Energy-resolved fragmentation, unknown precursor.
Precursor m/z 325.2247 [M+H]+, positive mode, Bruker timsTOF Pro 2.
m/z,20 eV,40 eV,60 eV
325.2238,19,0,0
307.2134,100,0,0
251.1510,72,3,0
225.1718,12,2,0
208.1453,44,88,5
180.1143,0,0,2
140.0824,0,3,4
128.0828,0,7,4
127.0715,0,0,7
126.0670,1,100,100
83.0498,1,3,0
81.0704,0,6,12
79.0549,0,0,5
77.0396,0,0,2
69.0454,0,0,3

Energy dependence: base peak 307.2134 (C16H27N4O2+) at low CE -> 126.0670 (C5H8N3O+) at high CE.
FRAGMENTS: 307.2134 C16H27N4O2+, 251.1510 C12H19N4O2+, 225.1718 C11H21N4O+, 208.1453 C11H18N3O+, 126.0670 C5H8N3O+, 81.0704 C6H9+
FORMULA: C16H28N4O3
SMILES: Cn1nc(CC2CCCCC2NC(=O)CC(C)(C)O)n(C)c1=O
